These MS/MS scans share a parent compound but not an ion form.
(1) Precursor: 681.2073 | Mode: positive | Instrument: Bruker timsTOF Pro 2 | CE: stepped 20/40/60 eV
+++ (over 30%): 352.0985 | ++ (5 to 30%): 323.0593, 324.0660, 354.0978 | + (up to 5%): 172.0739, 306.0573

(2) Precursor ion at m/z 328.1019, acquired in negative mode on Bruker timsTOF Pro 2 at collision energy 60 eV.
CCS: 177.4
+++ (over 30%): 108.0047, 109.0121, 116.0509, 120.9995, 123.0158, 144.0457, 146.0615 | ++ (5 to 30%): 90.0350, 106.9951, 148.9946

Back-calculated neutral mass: 329.1090 from 681.2073 as [2M+Na]+, 329.1092 from 328.1019 as [M-H]-.
FORMULA	C18H19NO3S
FRAGMENTS	from the [2M+Na]+ precursor, 352.0985 C18H19NNaO3S+, 172.0739 C9H11NNaO+
NAME	2-(ethanesulfinyl)-N-[(1R,2S)-2-hydroxy-2,3-dihydro-1H-inden-1-yl]benzamide
SMILES	CCS(=O)c1ccccc1C(=O)NC1c2ccccc2CC1O
